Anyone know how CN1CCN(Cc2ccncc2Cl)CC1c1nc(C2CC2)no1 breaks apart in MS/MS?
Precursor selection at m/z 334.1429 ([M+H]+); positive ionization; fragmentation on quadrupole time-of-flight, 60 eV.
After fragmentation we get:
strong (>30%): 126.0110 [C6H5ClN+]
medium (5-30%): 181.0534 [C9H10ClN2+] 98.0842 [C5H10N2+] 99.0003 90.0345 [C6H4N+] 70.0663 [C4H8N+] 97.0766 [C5H9N2+] 140.0269 [C7H7ClN+] 83.0612 [C4H7N2+]
weak (<5%): 91.0420 [C6H5N+] 117.0580 [C8H7N+]
Ion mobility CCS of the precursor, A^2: 172.6
